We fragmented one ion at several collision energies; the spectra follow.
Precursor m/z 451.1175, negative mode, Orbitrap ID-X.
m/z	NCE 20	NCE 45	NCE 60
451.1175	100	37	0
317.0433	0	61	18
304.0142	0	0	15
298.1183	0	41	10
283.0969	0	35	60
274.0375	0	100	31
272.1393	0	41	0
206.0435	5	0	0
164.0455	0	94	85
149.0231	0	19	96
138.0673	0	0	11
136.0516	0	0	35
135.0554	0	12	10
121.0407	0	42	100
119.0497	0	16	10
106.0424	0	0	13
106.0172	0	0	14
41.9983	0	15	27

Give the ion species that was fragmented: [M-H]-
Note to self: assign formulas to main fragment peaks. 317.0433 C14H10ClN4O3-; 138.0673 C6H8N3O-; 136.0516 C6H6N3O-; 119.0497 C8H7O-; 41.9983 CNO-
Provide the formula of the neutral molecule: C23H21ClN4O4
Proposed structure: COc1ccccc1CCNC(=O)c1cn(C)c2c(=O)n(-c3ccc(Cl)cc3)c(=O)[nH]c12
